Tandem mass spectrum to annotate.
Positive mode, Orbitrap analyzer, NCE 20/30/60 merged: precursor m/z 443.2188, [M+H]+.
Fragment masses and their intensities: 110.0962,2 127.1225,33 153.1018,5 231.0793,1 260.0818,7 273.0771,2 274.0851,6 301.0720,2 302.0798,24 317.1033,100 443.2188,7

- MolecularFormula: C25H26N6O2
- What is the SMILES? C(#C)c1cccc(Nc2ncnc3cc(OC)c(NC(=O)N4CC5CCN(C)C5C4)cc23)c1
- What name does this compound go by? Theliatinib
